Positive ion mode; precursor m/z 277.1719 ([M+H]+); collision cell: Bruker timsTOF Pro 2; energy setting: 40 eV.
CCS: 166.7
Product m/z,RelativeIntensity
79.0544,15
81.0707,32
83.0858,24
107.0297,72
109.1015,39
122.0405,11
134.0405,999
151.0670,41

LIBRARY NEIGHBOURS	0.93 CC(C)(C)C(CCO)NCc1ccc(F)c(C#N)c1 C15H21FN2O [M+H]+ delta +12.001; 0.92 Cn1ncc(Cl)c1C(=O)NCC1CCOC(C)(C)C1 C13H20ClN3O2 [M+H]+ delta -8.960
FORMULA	C16H21FN2O
SMILES	CC(CC1CCOCC1)NCc1cc(C#N)ccc1F
